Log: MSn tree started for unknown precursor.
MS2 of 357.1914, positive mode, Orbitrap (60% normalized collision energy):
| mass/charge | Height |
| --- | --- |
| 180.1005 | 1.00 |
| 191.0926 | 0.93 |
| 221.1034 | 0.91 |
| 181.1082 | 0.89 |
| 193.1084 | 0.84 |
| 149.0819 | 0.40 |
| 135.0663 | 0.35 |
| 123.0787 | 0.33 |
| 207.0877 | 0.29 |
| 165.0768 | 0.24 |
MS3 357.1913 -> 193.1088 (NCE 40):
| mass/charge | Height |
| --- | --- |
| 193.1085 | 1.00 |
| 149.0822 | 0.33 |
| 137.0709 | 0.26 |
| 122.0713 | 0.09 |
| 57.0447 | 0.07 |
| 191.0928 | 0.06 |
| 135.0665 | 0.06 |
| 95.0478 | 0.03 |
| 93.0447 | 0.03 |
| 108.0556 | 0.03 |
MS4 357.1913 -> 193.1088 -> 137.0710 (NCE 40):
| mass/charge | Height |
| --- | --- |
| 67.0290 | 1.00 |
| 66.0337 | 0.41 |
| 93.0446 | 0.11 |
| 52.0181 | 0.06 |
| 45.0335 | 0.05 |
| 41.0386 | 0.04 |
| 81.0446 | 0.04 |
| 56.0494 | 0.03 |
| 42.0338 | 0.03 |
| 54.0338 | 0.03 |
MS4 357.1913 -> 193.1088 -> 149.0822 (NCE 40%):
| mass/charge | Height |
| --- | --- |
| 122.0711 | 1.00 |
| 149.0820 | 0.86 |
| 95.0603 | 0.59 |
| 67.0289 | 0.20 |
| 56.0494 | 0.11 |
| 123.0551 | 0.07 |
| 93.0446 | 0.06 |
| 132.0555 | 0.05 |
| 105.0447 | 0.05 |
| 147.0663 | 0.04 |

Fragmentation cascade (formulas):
C19H25N4O3+ -(C10H12O2)-> C9H13N4O+ -(C2H4N2)-> C7H9N2O+
C19H25N4O3+ -(C10H12O2)-> C9H13N4O+ -(C2H4O)-> C7H9N4+
Adduct: [M+H]+
Formula: C19H24N4O3
Smiles: CC(C)c1ccc(OCC(=O)Nc2cc(N3CCOCC3)ncn2)cc1
